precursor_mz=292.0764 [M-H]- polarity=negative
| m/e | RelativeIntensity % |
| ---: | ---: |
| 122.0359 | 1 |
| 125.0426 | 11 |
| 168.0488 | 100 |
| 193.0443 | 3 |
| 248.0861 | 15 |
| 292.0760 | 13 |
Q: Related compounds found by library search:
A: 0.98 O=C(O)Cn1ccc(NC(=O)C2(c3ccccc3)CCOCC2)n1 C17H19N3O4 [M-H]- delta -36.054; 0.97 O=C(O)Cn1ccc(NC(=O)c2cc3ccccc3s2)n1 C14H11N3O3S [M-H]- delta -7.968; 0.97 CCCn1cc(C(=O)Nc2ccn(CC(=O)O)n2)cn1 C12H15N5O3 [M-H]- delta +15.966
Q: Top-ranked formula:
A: C13H15N3O3S
Q: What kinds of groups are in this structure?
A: carboxylic acid; amide; thiophene; pyrazole
Q: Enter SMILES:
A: CCCc1ccc(C(=O)Nc2ccn(CC(=O)O)n2)s1
Q: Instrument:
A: Bruker timsTOF Pro 2
Q: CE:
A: stepped 20/40/60 eV
Q: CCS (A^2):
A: 243.9
